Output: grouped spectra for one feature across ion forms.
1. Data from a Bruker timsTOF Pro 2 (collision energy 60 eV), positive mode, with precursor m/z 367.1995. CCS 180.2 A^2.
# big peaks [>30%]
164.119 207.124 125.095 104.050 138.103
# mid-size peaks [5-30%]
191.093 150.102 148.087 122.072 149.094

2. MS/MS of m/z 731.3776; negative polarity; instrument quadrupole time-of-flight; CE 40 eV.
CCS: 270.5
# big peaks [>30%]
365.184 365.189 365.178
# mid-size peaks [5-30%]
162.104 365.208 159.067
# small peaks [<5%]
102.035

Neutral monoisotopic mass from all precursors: 366.1922 from 367.1995 as [M+H]+; 366.1924 from 731.3776 as [2M-H]-.
{"formula": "C18H22N8O", "fragments": "from the [M+H]+ precursor, 207.124 C10H15N4O+; 191.093 C9H11N4O+; 164.119 C9H14N3+; 150.102 C8H12N3+; 138.103 C7H12N3+", "smiles": "c1ccccc1-c1nnn(CC(=O)NC2CCc3nnc(C(C)C)n3C2)n1"}
